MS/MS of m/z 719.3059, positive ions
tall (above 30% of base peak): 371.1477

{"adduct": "[2M+Na]+", "formula": "C20H20N4O2", "instrument": "Bruker timsTOF Pro 2", "collision_energy": "60 eV", "ccs": "260.9"}
